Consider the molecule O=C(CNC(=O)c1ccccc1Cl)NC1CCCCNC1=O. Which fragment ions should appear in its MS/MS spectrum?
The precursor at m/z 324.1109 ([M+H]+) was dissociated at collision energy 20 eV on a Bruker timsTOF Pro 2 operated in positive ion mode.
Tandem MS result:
m=196.0194 h=3, m=168.0222 h=5, m=138.9956 h=4, m=129.1028 h=100, m=84.0807 h=7
Ion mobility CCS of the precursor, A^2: 175.6
